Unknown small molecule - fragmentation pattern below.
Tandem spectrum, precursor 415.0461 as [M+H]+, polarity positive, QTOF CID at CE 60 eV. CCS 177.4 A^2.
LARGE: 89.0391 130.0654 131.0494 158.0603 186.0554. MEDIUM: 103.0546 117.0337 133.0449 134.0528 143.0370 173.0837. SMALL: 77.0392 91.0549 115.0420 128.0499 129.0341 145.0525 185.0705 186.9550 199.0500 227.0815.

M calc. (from [M+H]+): 415.0461 - 1.0073 = 414.0388 Da
Allowing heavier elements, C20H16BrFN2O2 fits at +2.2 ppm (RDBE 13).
Fragment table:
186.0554 C11H8NO2+, loss of C9H9BrFN
158.0603 C10H8NO+, loss of C10H9BrFNO
134.0528 C9H7F+, loss of C11H10BrN2O2
130.0654 C9H8N+, loss of C11H9BrFNO2
89.0391 C7H5+, loss of C13H12BrFN2O2
Structural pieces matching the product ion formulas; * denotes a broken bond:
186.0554 *C(=O)c1cn(C)c(=O)c2ccccc12
158.0603 *c1cn(C)c(=O)c2ccccc12
134.0528 *c1ccc(C2CC2*)cc1F
Identification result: N-[(1R,2S)-2-(4-bromo-3-fluorophenyl)cyclopropyl]-2-methyl-1-oxo-1,2-dihydroisoquinoline-4-carboxamide (C20H16BrFN2O2) with SMILES Cn1cc(C(=O)NC2CC2c2ccc(Br)c(F)c2)c2ccccc2c1=O.
